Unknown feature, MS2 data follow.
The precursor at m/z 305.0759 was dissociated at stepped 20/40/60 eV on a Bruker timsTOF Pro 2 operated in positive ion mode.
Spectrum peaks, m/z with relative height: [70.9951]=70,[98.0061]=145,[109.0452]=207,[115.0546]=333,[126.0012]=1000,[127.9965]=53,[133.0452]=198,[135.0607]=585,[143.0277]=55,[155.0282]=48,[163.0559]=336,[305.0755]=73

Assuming [M+H-NH3]+, what neutral mass results? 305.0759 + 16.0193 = 321.0952 Da.
Mass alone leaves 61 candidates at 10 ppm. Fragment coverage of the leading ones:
C15H16FN3O2S +1.4 ppm, 100%
C12H17F2N3O3S -2.2 ppm, 100%
C10H17ClFN7S +4.1 ppm, 100%
C15H16FN3O2S or C12H17F2N3O3S? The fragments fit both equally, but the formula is C15H16FN3O2S (+1.4 ppm, RDBE 9).
Fragment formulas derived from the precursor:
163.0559 C10H8FO+, loss of C5H6N2OS
143.0277 C5H7N2OS+, loss of C10H7FO
135.0607 C9H8F+, loss of C6H6N2O2S
133.0452 C9H6F+, loss of C6H8N2O2S
126.0012 C5H4NOS+, loss of C10H10FNO
115.0546 C9H7+, loss of C6H7FN2O2S
109.0452 C7H6F+, loss of C8H8N2O2S; fluorobenzyl
98.0061 C4H4NS+, loss of C11H10FNO2
Suggested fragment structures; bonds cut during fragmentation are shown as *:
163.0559 *CC(Cc1ccc(F)cc1)C(*)=O
143.0277 *NC(=O)c1scnc1C
135.0607 *CC(*)Cc1ccc(F)cc1
133.0452 *CC(*)Cc1ccc(F)cc1
The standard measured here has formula C15H16FN3O2S and structure c1cc(F)ccc1CC(CNC(=O)c1scnc1C)C(N)=O.
